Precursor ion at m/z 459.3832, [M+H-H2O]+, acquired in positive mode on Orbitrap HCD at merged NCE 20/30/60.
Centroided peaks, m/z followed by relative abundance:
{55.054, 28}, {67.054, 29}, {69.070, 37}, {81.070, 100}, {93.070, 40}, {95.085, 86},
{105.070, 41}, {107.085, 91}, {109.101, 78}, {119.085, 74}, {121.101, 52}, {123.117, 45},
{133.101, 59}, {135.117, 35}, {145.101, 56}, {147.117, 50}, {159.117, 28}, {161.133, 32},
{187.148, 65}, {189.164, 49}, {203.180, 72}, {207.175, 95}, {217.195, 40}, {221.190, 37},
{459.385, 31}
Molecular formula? C30H52O4. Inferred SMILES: CC(C)=CCCC(C)(O)C1CCC2(C)C1C(O)CC1C3(C)CCC(O)C(C)(C)C3C(O)CC12C. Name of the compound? Protopanaxatriol. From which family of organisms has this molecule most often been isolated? Araliaceae.
